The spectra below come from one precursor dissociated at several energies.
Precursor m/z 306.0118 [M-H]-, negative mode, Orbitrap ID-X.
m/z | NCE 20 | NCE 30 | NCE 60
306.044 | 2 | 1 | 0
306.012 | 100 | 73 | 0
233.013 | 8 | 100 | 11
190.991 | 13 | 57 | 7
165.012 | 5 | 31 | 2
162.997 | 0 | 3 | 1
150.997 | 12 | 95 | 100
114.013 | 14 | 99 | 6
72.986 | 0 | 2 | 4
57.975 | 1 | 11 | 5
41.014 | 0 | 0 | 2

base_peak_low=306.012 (C11H8N5O2S2-); base_peak_high=150.997 (C6H3N2OS-)
{"fragments": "190.991 C8H3N2O2S-; 165.012 C7H5N2OS-; 150.997 C6H3N2OS-; 114.013 C3H4N3S-", "formula": "C11H9N5O2S2", "smiles": "Cc1nnc(NC(=O)Cn2cnc3sccc3c2=O)s1"}
